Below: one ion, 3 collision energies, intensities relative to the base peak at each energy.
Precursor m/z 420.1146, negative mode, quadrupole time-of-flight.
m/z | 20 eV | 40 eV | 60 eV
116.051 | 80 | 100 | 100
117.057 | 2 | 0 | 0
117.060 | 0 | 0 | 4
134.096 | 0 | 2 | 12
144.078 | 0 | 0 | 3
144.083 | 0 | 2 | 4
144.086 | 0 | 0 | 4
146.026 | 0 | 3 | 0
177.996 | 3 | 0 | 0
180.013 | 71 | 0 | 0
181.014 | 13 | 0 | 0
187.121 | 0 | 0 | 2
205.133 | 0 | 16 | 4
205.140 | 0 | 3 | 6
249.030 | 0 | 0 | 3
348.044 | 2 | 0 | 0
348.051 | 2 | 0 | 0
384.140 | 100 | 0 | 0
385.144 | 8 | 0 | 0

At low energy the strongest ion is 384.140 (C20H22N3O3S-), but at high energy 116.051 (C8H6N-) outgrows it.
By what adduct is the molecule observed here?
[M+Cl]-
Fragment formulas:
384.140 C20H22N3O3S-, 205.133 C12H17N2O-, 180.013 C8H6NO2S-, 134.096 C9H12N-, 116.051 C8H6N-
Neutral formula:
C20H23N3O3S
Please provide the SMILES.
Cc1cc(C)c(NC(=O)CN(C)S(=O)(=O)Cc2ccc(C#N)cc2)c(C)c1
